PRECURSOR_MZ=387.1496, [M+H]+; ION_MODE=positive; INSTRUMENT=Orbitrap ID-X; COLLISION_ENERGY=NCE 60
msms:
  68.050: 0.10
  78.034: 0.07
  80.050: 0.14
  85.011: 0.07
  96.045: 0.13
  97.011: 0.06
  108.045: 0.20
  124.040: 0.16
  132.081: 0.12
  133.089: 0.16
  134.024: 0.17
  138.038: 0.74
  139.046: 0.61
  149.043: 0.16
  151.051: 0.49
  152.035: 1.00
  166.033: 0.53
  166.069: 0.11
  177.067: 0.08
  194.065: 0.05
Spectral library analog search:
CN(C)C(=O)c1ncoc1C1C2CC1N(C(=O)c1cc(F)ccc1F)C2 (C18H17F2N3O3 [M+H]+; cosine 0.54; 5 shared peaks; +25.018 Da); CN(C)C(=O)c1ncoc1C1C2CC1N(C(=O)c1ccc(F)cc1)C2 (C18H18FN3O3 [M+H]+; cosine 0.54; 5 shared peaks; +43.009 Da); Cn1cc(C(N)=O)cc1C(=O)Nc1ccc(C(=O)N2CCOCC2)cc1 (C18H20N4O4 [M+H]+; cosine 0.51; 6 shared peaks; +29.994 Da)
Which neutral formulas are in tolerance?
C15H21F2N6O2P (-2.2 ppm), C19H22N4O3S (+2.8 ppm), C17H24F5O2P (-2.8 ppm); 62 CHNOPSFCl formulas within 5 ppm
What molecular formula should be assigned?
C19H22N4O3S
Connectivity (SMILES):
Cc1nc(C2CCC2)sc1CC(=O)N1CC2CC1C2c1ocnc1C(N)=O
